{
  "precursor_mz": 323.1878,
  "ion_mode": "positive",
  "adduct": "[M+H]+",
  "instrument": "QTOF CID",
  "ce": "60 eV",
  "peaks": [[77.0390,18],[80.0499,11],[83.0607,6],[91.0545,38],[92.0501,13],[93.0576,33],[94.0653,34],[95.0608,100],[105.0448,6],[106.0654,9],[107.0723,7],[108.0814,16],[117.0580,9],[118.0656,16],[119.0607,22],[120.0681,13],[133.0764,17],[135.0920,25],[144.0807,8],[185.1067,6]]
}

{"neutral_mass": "322.1794", "fragments": "135.0920 C8H11N2+, 133.0764 C8H9N2+, 119.0607 C7H7N2+, 95.0608 C5H7N2+, 94.0653 C6H8N+, 93.0576 C6H7N+, 91.0545 C7H7+, 77.0390 C6H5+", "formula": "C19H22N4O", "smiles": "Cc1ccc(-c2cc(CN3CCCC3c3cnn(C)c3)on2)cc1"}
